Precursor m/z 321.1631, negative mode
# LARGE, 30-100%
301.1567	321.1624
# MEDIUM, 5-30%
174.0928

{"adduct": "[M-H]-", "candidate_formulas": "C17H23FN2O3 (+3.4 ppm), C14H28Cl2N4 (+4.0 ppm), C17H26ClF3 (+8.9 ppm); 31 CHNOPSFCl formulas within 10 ppm", "formula": "C17H23FN2O3", "precursor_ion": "C17H22FN2O3-", "neutral_losses": "FH (hydrogen fluoride) to 301.1567", "groups": "amide, benzene ring, aryl fluoride", "smiles": "c1(F)cc(C(=O)NC2CCCOC2)ccc1NC(=O)CC(C)C", "instrument": "Bruker timsTOF Pro 2", "collision_energy": "20 eV", "ccs": "189.8"}
